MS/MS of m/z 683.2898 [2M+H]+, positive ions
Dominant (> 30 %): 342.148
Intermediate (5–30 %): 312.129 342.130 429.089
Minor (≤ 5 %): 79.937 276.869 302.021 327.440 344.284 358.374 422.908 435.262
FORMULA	C15H23N3O4S
INSTRUMENT	Bruker timsTOF Pro 2
COLLISION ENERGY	20 eV
CCS	241.9
